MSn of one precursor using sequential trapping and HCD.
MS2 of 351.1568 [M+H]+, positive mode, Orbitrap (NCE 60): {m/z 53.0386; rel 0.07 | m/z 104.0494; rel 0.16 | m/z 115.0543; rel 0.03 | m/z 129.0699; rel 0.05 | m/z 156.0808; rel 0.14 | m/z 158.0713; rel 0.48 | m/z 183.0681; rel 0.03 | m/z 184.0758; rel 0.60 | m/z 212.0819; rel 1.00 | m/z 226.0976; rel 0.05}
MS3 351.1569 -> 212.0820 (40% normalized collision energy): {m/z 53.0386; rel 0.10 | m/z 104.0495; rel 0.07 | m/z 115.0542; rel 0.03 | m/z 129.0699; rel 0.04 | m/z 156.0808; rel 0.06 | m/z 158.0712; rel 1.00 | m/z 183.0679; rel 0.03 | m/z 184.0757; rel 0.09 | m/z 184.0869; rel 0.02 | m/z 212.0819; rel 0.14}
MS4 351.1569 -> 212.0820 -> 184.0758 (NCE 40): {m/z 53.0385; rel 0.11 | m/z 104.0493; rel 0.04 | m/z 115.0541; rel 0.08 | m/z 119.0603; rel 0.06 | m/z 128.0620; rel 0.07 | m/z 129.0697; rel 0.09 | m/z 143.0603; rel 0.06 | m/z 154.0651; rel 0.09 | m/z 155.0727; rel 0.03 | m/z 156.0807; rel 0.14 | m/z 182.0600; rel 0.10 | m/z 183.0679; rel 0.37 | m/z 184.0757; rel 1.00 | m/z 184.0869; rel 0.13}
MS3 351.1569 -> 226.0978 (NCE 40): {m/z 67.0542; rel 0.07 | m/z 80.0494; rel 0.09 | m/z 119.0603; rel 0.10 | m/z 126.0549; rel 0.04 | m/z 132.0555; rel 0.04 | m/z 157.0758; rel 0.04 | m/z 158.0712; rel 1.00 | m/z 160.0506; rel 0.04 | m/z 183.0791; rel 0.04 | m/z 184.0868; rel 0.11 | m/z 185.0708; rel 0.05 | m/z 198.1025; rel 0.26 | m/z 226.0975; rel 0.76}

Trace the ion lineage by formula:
C18H19N6O2+ -(C6H9N3O)-> C12H10N3O+ -(N2)-> C12H10NO+
C18H19N6O2+ -(C5H7N3O)-> C13H12N3O+
Formula: C18H18N6O2
Name: EiM08-38283
Smiles: Cc1nc2c3ccccc3[nH]n2c(=O)c1CCC(=O)Nc1cnn(C)c1
